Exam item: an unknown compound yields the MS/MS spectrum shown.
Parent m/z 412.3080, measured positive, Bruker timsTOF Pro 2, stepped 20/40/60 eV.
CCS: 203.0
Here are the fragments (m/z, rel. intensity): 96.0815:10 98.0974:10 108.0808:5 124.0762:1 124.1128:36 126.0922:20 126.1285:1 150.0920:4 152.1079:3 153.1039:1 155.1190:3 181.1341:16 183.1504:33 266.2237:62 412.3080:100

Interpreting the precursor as [M+H]+ gives M = 412.3080 - 1.0073, i.e. 411.3007 Da.
10 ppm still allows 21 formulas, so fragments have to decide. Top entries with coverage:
C21H38FN5O2 -0.6 ppm, 100%
C22H42N3O2P -1.8 ppm, 100%
C24H37N5O +2.2 ppm, 100%
Fragment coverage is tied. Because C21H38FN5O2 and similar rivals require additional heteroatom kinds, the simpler C24H37N5O is chosen (+2.2 ppm; RDBE 9).
Explained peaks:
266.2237 C15H28N3O+, loss of C9H10N2
183.1504 C10H19N2O+, loss of C14H19N3
181.1341 C10H17N2O+, loss of C14H21N3
150.0920 C9H12NO+, loss of C15H26N4
126.0922 C7H12NO+, loss of C17H26N4
124.1128 C8H14N+, loss of C16H24N4O
108.0808 C7H10N+, loss of C17H28N4O
98.0974 C6H12N+, loss of C18H26N4O
96.0815 C6H10N+, loss of C18H28N4O
Fragments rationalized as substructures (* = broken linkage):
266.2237 *CN1CCC(C(=O)NCCCN2CCCCC2)CC1
126.0922 *CN1CCC(C(*)=O)CC1
124.1128 *CCCN1CCCCC1
108.0808 *CCN1CCC(*)CC1
The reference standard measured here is 1-[2-(1-methyl-1H-1,3-benzodiazol-2-yl)ethyl]-N-[3-(piperidin-1-yl)propyl]piperidine-4-carboxamide, C24H37N5O, Cn1c(CCN2CCC(C(=O)NCCCN3CCCCC3)CC2)nc2ccccc21.
